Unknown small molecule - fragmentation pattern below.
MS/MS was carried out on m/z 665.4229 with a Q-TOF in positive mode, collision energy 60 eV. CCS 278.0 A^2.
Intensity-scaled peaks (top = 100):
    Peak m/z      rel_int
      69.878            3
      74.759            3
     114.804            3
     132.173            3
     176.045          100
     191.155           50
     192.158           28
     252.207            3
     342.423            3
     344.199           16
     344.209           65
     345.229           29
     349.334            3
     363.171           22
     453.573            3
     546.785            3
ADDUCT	[2M+Na]+
FORMULA	C16H27N5O2
GROUPS	methoxy; tertiary amine; urea; piperazine; pyrazole
SMILES	COc1nn(C)cc1NC(=O)N1CCN(C2CCCCC2)CC1
